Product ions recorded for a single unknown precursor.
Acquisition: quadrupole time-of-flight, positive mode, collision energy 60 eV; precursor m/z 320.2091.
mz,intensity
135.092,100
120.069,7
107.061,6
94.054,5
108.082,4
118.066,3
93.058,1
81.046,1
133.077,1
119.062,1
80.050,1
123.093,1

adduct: [M+H]+
neutral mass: 319.2008
precursor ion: C16H26N5O2+
fragments: 135.092 C8H11N2+; 120.069 C7H8N2+; 118.066 C8H8N+; 108.082 C7H10N+; 107.061 C6H7N2+; 94.054 C5H6N2+
formula: C16H25N5O2
rdbe: 7
groups: amide; urea; imidazole
smiles: CC(=O)N1CCCN(C(=O)NCc2cn3c(n2)CCCC3)CC1
